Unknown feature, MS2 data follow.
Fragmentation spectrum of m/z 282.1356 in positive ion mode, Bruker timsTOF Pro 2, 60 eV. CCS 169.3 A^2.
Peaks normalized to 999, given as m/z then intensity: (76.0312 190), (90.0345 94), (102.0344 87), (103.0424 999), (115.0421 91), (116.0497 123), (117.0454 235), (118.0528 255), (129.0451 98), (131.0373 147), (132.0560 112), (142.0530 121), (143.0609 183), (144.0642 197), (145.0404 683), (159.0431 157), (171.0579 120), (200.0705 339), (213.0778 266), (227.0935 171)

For [M+H]+ the neutral molecule weighs 282.1356 - 1.0073 = 281.1283.
A 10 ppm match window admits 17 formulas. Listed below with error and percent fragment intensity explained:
C12H16FN5O2 -1.7 ppm, 83%
C15H15N5O +2.4 ppm, 93%
C13H20N3O2P -3.5 ppm, 89%
Fragment-based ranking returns C15H15N5O; error = +2.4 ppm, RDBE = 11.
Proposed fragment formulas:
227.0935 C12H11N4O+, loss of C3H5N
213.0778 C11H9N4O+, loss of C4H7N
200.0705 C10H8N4O+, loss of C5H8N
Assign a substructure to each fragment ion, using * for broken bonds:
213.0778 *Cc1nc2c3ccccc3n(C*)c(=O)n2n1
The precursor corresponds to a C15H15N5O species with structure CC(C)Cc1nc2c3ccccc3n(CC#N)c(=O)n2n1.
